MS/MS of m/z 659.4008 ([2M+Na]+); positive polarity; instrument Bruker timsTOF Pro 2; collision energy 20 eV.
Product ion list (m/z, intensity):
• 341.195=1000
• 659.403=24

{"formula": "C17H26N4O2", "fragments": "341.195 C17H26N4NaO2+"}
